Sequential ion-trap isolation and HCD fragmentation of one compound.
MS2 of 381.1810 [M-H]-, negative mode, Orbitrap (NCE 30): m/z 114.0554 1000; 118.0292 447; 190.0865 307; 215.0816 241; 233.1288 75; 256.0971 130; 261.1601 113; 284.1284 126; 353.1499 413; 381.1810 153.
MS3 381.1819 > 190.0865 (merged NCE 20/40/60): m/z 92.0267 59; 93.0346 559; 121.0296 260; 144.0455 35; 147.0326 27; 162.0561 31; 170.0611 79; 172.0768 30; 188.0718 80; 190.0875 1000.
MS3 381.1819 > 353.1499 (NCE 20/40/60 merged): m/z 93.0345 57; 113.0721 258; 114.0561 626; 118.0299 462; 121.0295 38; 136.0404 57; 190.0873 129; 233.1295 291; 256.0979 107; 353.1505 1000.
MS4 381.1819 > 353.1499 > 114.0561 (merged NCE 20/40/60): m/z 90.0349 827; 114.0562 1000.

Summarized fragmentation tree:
C22H25N2O4- -(C11H13NO2)-> C11H12NO2-
C22H25N2O4- -(C2H4)-> C20H21N2O4-
FORMULA	C22H26N2O4
SMILES	c1(CCNC(=O)C2CCCN2C(=O)c2ccccc2OCC)ccc(O)cc1
